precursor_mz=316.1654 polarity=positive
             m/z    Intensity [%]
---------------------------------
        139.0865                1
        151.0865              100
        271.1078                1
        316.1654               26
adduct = [M+H]+
formula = C17H21N3O3
groups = amide, benzene ring, pyrazole
smiles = Cc1ccccc1OCC(=O)NCc1nn(C)c2c1COCC2
instrument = Orbitrap ID-X
collision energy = 20% (normalized)
